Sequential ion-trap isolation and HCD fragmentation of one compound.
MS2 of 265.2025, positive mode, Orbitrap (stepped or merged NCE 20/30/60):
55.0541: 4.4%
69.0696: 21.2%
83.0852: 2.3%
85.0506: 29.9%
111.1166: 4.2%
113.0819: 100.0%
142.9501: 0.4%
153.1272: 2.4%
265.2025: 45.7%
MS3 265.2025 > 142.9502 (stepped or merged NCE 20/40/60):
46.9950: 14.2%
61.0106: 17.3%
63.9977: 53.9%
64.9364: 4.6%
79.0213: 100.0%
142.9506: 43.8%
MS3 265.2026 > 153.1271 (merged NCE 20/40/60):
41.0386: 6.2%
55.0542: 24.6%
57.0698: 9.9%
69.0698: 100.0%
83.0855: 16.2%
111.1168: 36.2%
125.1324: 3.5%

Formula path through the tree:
C14H25N4O+ -(C4H8N4)-> C10H17O+
Precursor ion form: [M+H]+
Q: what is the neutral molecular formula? C14H24N4O
Structure, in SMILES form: CCn1cnnc1NC(=O)CC1CCCCC1(C)C
